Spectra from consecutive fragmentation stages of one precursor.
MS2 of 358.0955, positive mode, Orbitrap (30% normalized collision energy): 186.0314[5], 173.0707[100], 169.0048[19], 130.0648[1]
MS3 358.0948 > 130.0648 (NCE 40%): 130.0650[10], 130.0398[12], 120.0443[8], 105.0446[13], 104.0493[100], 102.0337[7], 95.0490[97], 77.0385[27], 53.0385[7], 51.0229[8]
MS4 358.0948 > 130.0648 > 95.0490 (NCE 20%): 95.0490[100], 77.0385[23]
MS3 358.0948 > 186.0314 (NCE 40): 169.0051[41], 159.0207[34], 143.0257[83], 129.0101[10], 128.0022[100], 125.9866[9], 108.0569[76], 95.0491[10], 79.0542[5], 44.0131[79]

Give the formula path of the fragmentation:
C18H17ClN3O3+ -(C9H9ClN2O3)-> C9H8N+
C18H17ClN3O3+ -(C10H8N2O)-> C8H9ClNO2+
ADDUCT	[M+H]+
FORMULA	C18H16ClN3O3
SMILES	COc1cc(Cl)cc(C(=O)NCCc2nnc(-c3ccccc3)o2)c1
